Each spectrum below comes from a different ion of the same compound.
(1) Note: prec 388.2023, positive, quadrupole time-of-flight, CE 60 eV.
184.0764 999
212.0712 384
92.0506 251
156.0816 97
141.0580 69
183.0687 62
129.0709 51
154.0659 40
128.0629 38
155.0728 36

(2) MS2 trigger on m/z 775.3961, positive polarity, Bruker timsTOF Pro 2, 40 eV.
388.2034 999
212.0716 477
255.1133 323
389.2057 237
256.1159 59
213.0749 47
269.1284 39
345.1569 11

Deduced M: 387.1950 from 388.2023 as [M+H]+; 387.1944 from 775.3961 as [2M+H]+.
FORMULA	C24H25N3O2
FRAGMENTS	from the [M+H]+ precursor, 212.0712 C13H10NO2+; 184.0764 C12H10NO+; 156.0816 C11H10N+; 141.0580 C10H7N+; 92.0506 C6H6N+
SMILES	Cc1ccnc(Oc2ccc(C(=O)N3CCN(C)CC3c3ccccc3)cc2)c1
NAME	4-methyl-1-{4-[(4-methylpyridin-2-yl)oxy]benzoyl}-2-phenylpiperazine
